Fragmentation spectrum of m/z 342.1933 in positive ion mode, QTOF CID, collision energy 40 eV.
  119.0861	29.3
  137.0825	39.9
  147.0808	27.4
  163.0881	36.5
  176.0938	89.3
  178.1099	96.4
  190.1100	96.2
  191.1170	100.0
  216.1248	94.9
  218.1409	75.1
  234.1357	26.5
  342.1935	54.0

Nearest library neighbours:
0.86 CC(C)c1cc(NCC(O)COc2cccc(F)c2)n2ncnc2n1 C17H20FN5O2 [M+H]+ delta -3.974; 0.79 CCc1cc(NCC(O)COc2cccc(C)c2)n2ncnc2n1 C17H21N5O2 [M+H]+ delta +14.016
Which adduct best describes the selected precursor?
[M+H]+
Formula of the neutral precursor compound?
C18H23N5O2
Please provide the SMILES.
c1(C)cccc(OCC(O)CNc2cc(C(C)C)nc3ncnn23)c1
